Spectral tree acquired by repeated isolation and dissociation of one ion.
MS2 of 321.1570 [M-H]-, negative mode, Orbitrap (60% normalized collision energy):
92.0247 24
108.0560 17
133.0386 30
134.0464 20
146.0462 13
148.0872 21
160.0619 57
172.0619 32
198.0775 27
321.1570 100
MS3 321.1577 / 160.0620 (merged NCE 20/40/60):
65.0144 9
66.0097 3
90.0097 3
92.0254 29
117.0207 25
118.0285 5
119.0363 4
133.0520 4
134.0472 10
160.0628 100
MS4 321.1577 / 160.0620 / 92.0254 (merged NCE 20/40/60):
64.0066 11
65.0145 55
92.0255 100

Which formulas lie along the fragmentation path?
C16H17N8-, minus C9H11N3 gives C7H6N5-, minus C3H4N2 gives C4H2N3-
FORMULA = C16H18N8
SMILES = Cc1cc(N2CC3CN(c4ncnc5nc[nH]c45)CC3C2)ncn1
NAME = 6-[5-(6-methylpyrimidin-4-yl)-octahydropyrrolo[3,4-c]pyrrol-2-yl]-9H-purine
